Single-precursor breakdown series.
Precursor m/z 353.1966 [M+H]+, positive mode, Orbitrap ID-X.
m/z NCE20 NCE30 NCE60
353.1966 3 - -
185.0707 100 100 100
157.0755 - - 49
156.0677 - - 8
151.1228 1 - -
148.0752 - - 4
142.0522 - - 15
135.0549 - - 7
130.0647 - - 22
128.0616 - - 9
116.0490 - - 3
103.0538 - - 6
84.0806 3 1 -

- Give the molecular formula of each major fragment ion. 185.0707 C11H9N2O+, 157.0755 C10H9N2+, 142.0522 C9H6N2+, 130.0647 C9H8N+
- Deduce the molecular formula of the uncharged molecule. C20H24N4O2
- Proposed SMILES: Cc1cnn(-c2ccc(C(=O)N3CCC(NC(=O)C4CC4)CC3)cc2)c1
- Annotated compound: N-{1-[4-(4-methyl-1H-pyrazol-1-yl)benzoyl]piperidin-4-yl}cyclopropanecarboxamide
